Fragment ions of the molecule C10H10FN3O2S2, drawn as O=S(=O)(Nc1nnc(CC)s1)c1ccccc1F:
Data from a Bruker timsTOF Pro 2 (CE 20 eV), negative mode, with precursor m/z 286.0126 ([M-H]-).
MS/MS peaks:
```text
148.0102, 11
158.9918, 3 [C6H4FO2S-]
181.0078, 12
198.9984, 62
211.9719, 100
212.9794, 56
238.9953, 79 [C9H7N2O2S2-]
266.0062, 14 [C10H8N3O2S2-]
286.0123, 22 [C10H9FN3O2S2-]
```
